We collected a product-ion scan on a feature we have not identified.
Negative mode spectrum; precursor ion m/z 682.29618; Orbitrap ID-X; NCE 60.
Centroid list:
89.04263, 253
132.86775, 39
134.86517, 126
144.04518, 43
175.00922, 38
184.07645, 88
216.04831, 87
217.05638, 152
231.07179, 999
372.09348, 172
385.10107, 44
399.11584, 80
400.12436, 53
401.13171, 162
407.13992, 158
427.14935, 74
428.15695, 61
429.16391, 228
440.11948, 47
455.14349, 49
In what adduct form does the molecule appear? [M+HCOO]-. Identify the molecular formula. C38H43N3O4S. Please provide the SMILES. CCOc1ccc(-c2ccc(Cn3c(CC(C)(C)C(=O)O)c(SC(C)(C)C)c4cc(OCc5ccc(C)cn5)ccc43)cc2)cn1. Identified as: Fiboflapon.
